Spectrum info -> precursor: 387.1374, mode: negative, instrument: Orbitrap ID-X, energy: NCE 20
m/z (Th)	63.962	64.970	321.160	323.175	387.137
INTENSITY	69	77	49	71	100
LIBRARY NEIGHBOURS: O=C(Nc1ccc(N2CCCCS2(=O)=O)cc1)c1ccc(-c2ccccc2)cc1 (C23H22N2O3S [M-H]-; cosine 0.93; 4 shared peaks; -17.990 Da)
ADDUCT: [M-H]-
NEUTRAL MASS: 388.1457
FORMULA: C20H24N2O4S
SMILES: COc1ccc(CCC(=O)Nc2ccc(N3CCCCS3(=O)=O)cc2)cc1
